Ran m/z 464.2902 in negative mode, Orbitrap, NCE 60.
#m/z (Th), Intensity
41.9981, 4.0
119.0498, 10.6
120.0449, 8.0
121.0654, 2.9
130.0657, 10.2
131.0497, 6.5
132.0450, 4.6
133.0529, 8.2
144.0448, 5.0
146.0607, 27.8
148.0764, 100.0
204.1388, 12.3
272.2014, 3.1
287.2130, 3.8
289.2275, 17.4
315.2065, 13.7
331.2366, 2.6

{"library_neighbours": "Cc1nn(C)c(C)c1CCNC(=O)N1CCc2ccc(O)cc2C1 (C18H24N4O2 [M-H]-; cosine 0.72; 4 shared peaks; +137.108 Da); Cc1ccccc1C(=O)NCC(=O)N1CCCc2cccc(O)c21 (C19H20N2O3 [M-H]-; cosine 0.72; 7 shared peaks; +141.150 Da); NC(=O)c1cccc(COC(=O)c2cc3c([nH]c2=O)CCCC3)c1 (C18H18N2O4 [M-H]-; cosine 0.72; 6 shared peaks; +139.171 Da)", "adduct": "[M-H]-", "neutral_mass": "465.2991", "candidate_formulas": "C22H44ClN3O5 (+1.1 ppm), C20H40F5N3O3 (-3.2 ppm), C28H39N3O3 (-3.6 ppm); 30 CHNOPSFCl formulas within 5 ppm", "formula": "C28H39N3O3", "fragments": "289.2275 C18H29N2O-; 148.0764 C9H10NO-; 146.0607 C9H8NO-", "class": "Phenylpiperidines", "smiles": "CC(C)C(CN1CCC(C)(c2cccc(O)c2)C(C)C1)NC(=O)C1Cc2ccc(O)cc2CN1", "name": "JDTic"}
